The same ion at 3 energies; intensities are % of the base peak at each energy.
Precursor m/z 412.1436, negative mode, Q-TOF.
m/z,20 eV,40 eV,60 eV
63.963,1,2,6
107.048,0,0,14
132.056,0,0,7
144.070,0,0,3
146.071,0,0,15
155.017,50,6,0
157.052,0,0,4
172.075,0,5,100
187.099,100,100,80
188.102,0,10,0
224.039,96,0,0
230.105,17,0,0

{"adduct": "[M-H]-", "fragments": "230.105 C11H12N5O-; 224.039 C10H10NO3S-; 187.099 C10H11N4-; 155.017 C7H7O2S-; 146.071 C8H8N3-", "formula": "C20H23N5O3S", "smiles": "Cc1cc(C)n(-c2ccc(NC(=O)NCCS(=O)(=O)Cc3ccccc3)cn2)n1"}
